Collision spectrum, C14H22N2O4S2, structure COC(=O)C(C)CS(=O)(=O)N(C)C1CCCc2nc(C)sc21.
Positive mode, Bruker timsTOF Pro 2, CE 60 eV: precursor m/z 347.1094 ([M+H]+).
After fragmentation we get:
111.0268:17
112.0222:24
126.0376:32
138.0276:25
139.0326:45
152.0530:38
153.0491:100
167.0640:78
CCS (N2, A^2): 176.7
